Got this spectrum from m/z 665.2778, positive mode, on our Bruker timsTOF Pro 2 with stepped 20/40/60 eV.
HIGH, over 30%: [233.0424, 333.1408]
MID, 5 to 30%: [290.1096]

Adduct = [2M+H]+
Neutral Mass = 332.1336
Formula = C18H18F2N2O2
Precursor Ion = C36H37F4N4O4+
Fragments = 333.1408 C18H19F2N2O2+
